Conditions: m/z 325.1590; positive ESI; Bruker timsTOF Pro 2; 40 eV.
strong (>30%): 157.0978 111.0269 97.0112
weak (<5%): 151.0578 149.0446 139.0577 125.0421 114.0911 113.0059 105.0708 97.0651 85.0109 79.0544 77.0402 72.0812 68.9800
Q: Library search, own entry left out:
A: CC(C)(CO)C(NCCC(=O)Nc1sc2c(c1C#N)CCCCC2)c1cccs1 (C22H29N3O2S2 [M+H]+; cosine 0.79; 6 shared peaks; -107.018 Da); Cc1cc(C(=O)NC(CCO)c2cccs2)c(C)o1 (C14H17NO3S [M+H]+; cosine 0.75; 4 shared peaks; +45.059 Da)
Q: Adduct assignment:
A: [M+H]+
Q: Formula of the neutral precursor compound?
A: C16H24N2O3S
Q: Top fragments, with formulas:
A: 157.0978 C7H13N2O2+, 139.0577 C8H11S+, 97.0112 C5H5S+
Q: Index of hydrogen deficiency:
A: 6
Q: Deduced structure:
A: N(C(=O)NC1CC2CCC1O2)C(c1cccs1)C(C)(C)CO
Q: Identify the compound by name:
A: 1-[3-hydroxy-2,2-dimethyl-1-(thiophen-2-yl)propyl]-3-[(1S,2R,4R)-7-oxabicyclo[2.2.1]heptan-2-yl]urea
